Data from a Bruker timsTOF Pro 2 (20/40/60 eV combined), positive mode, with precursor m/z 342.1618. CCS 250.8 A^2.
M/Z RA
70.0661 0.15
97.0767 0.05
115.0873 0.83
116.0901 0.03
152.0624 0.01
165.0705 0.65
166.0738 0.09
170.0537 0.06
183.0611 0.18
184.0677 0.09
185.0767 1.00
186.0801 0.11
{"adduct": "[M+H]+", "formula": "C19H20FN3O2", "smiles": "O=C(NC1CCCNC1=O)NC(c1ccccc1)c1cccc(F)c1"}
